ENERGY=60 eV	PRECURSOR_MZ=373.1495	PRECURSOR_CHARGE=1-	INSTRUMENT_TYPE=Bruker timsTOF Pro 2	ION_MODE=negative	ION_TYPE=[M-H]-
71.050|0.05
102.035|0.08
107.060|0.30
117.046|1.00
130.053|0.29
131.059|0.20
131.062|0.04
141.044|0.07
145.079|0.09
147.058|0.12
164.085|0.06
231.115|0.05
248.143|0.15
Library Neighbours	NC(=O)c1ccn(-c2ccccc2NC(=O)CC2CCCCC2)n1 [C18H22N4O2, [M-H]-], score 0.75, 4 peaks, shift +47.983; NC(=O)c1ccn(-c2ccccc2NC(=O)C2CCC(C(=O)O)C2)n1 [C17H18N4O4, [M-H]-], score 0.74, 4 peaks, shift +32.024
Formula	C16H21F3N4O3
Fragments	147.058 C5H8FN2O2-, 117.046 C7H5N2-, 107.060 C6H7N2-
Smiles	OC1CCN(c2ccccc2NCC(=O)NC(=O)NCC(F)(F)F)CC1
